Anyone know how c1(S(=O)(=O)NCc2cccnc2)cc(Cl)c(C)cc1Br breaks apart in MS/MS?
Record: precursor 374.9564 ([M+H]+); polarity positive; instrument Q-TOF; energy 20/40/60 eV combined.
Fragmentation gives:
peaks <- data.frame(mz_array = c(107.0614, 79.0422, 374.9554, 80.0496, 92.0512, 93.0584),
  intensity_array = c(1.000, 0.729, 0.515, 0.181, 0.074, 0.048))
Collision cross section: 178.5
